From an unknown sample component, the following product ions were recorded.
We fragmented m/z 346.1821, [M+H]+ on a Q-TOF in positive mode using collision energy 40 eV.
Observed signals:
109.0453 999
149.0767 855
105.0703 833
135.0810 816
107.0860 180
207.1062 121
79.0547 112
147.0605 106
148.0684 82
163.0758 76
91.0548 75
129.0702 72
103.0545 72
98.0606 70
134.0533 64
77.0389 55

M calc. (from [M+H]+): 346.1821 - 1.0073 = 345.1748 Da
Tolerance 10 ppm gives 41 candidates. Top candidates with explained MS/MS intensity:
C20H24FNO3 +2.3 ppm, 100%
C13H21F2N7O2 +6.8 ppm, 100%
C15H22F3N5O -8.2 ppm, 100%
Equal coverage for C20H24FNO3 and C13H21F2N7O2 in the MS/MS; the formula we report is C20H24FNO3 (+2.3 ppm, RDBE 9).
Fragment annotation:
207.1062 C12H14FNO+, loss of C8H11O2
163.0758 C10H11O2+, loss of C10H14FNO
149.0767 C10H10F+, loss of C10H15NO3
148.0684 C10H9F+, loss of C10H16NO3
147.0605 C10H8F+, loss of C10H17NO3
109.0453 C7H6F+, loss of C13H19NO3; fluorobenzyl
107.0860 C8H11+, loss of C12H14FNO3
105.0703 C8H9+, loss of C12H16FNO3
79.0547 C6H7+, loss of C14H18FNO3
Annotation: Cc1cc(C)cc(OCC(=O)NCC(CO)Cc2ccc(F)cc2)c1, C20H24FNO3
